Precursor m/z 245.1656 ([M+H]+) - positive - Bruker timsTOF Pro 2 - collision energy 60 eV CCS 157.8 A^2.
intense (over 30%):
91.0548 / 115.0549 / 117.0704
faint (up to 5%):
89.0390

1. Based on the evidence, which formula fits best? C15H20N2O
2. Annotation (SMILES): c1ccc2c(c1)CC(NC(=O)NCCC1CC1)C2
